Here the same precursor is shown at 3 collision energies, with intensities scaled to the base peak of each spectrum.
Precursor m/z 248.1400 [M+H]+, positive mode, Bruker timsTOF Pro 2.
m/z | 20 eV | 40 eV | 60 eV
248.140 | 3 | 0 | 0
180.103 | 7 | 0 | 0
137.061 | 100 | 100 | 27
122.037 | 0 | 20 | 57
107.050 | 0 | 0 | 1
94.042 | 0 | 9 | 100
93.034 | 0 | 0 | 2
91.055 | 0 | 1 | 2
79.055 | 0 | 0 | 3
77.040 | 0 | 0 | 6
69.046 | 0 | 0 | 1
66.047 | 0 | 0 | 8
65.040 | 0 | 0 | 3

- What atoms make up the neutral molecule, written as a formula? C13H17N3O2
- Proposed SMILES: COc1ccc(CNCCn2ccnc2)cc1O
